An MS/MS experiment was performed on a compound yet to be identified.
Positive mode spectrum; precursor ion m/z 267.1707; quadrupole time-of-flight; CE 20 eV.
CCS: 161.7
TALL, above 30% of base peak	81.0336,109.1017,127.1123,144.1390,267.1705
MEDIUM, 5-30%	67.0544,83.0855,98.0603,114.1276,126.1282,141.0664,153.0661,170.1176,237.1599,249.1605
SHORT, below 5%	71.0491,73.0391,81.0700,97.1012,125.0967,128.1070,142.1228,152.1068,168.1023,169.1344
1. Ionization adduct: [M+H]+
2. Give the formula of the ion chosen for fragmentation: C14H23N2O3+
3. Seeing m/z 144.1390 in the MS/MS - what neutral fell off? C6H5NO2
4. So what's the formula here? C14H22N2O3
5. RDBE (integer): 5
6. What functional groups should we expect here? urea; furan
7. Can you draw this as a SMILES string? CC(C)C1OCCC1CNC(=O)NCc1ccoc1
